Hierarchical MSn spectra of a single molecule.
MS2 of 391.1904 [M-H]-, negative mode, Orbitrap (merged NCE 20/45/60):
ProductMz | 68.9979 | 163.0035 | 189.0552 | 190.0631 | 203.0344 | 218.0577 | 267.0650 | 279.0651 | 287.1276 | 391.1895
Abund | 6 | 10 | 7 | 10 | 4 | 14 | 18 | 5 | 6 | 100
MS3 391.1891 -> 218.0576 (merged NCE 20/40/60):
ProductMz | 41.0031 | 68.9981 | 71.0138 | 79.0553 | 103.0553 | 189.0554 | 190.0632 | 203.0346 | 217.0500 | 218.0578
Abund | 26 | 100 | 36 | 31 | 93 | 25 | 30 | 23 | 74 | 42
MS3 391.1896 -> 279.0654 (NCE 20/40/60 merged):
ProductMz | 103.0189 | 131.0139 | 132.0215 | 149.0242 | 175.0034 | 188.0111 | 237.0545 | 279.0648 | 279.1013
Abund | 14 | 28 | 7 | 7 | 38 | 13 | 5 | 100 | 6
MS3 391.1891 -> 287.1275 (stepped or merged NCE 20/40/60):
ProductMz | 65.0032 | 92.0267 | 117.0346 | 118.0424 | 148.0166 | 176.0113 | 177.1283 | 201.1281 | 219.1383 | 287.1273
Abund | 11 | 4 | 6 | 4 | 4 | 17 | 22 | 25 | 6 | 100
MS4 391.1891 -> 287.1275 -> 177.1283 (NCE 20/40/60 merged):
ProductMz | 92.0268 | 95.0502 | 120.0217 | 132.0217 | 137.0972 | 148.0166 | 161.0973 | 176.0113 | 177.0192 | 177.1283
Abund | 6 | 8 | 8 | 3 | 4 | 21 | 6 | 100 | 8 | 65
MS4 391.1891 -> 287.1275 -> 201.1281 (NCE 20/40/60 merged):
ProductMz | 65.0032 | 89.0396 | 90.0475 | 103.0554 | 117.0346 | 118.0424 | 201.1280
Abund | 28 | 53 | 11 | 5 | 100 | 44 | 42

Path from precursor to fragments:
C25H27O4- -(C13H17)-> C12H10O4-
C25H27O4- -(C8H8)-> C17H19O4- -(C3H2O3)-> C14H17O-
Which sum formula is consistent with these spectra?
C25H28O4
Biosynthetic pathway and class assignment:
Shikimates and Phenylpropanoids / Flavonoids
Identify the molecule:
8-[(2E)-3,7-dimethylocta-2,6-dienyl]-5,7-dihydroxy-2-phenyl-2,3-dihydrochromen-4-one
Tentative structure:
CC(C)=CCCC(C)=CCc1c(O)cc(O)c2c1OC(c1ccccc1)CC2=O
